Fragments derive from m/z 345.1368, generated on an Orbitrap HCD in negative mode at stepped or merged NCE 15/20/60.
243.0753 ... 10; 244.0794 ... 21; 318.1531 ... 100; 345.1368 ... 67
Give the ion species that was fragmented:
[M+Cl]-
State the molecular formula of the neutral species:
C19H22N2O2
Q: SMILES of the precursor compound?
Cc1cccc(C(=O)NCC(C)NC(=O)c2cccc(C)c2)c1
